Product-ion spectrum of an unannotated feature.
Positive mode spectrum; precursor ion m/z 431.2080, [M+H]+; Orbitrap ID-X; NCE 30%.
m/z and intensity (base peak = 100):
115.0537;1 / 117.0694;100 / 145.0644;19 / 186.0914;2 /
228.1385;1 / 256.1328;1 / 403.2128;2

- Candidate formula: C25H26N4O3
- Annotated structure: c1cccc(C2(C(=O)N3CCC(c4nc(-c5ccc(NC(C)=O)cc5)no4)CC3)CC2)c1
- Title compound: N-(4-{5-[1-(1-PHENYLCYCLOPROPANECARBONYL)PIPERIDIN-4-YL]-1,2,4-OXADIAZOL-3-YL}PHENYL)ACETAMIDE
